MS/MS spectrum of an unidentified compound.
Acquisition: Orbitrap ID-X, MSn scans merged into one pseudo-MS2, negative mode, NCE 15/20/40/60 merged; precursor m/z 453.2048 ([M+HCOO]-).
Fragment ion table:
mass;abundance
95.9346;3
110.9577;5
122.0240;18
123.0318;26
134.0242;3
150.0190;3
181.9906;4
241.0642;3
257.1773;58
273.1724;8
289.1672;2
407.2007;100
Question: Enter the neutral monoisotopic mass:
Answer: 408.2083
Question: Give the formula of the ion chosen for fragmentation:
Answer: C22H33N2O6S-
Question: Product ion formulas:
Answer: 407.2007 C21H31N2O4S-; 241.0642 C10H13N2O3S-; 181.9906 C7H4NO3S-
Question: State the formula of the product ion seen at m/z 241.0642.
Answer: C10H13N2O3S-
Question: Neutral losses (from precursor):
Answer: CH2O2 (formic acid from the adduct) to 407.2007
Question: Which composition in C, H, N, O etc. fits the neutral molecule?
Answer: C21H32N2O4S
Question: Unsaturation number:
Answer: 7
Question: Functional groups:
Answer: amide; sulfonamide; benzene ring; morpholine
Question: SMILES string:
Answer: CCCCC1CCC(C(=O)Nc2ccc(S(=O)(=O)N3CCOCC3)cc2)CC1
